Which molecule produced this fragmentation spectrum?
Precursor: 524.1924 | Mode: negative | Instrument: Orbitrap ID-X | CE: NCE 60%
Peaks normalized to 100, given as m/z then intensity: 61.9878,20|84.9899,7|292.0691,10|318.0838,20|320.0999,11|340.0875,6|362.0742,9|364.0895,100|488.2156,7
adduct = [M+Cl]-
formula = C26H30F3N3O3
smiles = CC1CC(n2c(Nc3ccc(OC(F)(F)F)cc3)nc3cc(CCC(=O)O)ccc32)CC(C)(C)C1
